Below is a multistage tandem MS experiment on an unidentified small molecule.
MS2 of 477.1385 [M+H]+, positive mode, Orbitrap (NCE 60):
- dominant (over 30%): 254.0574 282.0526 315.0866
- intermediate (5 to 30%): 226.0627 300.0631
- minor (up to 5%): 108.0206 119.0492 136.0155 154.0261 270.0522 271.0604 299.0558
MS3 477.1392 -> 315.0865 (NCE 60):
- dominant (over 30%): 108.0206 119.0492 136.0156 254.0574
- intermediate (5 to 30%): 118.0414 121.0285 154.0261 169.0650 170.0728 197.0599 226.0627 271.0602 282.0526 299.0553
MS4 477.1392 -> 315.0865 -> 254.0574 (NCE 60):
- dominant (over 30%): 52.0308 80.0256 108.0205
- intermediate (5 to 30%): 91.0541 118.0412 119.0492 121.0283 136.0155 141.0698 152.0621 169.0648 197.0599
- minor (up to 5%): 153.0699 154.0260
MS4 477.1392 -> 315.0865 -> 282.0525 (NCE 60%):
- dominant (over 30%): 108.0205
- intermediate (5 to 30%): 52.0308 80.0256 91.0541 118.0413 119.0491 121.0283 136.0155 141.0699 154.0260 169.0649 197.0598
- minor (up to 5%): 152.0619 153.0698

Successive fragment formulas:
C23H25O11+ -(C6H10O5)-> C17H15O6+ -(C2H5O2)-> C15H10O4+
C23H25O11+ -(C6H10O5)-> C17H15O6+ -(CH5O)-> C16H10O5+
formula	C23H24O11
class	Flavonoid glycosides
np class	Shikimates and Phenylpropanoids > Flavonoids
smiles	COc1cc2oc(-c3ccc(OC4OC(CO)C(O)C(O)C4O)cc3)cc(=O)c2c(O)c1OC
name	Cirsimarin
